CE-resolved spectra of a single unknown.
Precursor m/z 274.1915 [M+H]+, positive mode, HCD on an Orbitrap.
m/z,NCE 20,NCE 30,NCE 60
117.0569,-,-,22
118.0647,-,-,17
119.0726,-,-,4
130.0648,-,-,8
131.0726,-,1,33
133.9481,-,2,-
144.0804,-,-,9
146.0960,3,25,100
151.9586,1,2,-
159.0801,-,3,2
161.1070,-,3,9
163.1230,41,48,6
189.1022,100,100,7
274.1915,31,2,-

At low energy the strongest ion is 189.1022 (C11H13N2O+), but at high energy 146.0960 (C10H12N+) outgrows it.
- Fragment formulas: 189.1022 C11H13N2O+, 163.1230 C10H15N2+, 146.0960 C10H12N+, 131.0726 C9H9N+, 118.0647 C8H8N+, 117.0569 C8H7N+
- Identify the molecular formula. C16H23N3O
- SMILES: O=C(NC1CCCC1)N1CCC(c2ccccn2)CC1
- Best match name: N-cyclopentyl-4-(pyridin-2-yl)piperidine-1-carboxamide
